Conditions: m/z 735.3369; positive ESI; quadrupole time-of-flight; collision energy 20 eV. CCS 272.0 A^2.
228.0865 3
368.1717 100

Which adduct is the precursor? [2M+H]+. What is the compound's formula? C19H21N5O3. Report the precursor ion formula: C38H43N10O6+. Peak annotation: 368.1717 C19H22N5O3+.
